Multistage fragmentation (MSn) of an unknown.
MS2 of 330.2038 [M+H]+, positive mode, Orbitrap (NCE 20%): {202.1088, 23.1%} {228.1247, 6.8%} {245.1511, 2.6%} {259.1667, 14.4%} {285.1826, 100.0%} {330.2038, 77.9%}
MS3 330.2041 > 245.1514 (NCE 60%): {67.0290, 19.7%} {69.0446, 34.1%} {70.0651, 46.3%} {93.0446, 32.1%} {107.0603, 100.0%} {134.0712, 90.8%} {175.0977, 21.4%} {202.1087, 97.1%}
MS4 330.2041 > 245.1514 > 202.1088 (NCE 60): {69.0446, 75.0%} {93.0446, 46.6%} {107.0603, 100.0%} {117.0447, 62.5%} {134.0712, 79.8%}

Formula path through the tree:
C16H24N7O+ -(C4H7NO)-> C12H17N6+ -(C2H5N)-> C10H12N5+
Which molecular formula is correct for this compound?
C16H23N7O
Structure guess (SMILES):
CC(C)(C(N)=O)N1CCN(c2nc(C)cc(-n3cccn3)n2)CC1
